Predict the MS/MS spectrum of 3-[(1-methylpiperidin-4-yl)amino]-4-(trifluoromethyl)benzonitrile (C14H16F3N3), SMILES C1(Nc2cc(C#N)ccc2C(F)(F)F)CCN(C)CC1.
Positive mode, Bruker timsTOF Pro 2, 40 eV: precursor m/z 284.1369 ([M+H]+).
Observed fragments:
m/z | 70.065 | 83.073 | 96.081 | 98.097 | 181.077
height | 28 | 4 | 5 | 100 | 11
assignment | C4H8N+ | C5H9N+ | C6H10N+ | C6H12N+ | C12H9N2+
